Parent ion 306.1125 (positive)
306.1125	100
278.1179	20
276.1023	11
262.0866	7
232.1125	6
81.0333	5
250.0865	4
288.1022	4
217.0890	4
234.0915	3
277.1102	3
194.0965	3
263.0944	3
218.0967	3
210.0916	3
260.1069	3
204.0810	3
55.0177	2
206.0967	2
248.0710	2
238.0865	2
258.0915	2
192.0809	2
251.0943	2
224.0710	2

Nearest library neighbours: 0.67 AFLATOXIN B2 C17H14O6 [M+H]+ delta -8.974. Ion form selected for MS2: [M+H]+. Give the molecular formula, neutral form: C19H15NO3. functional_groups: carboxylic acid, benzene ring, pyridine, furan. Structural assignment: O=C(O)c1c2c(nc3ccccc13)C(=Cc1ccco1)CCC2. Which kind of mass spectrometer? Orbitrap ID-X. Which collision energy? merged NCE 20/45/60.
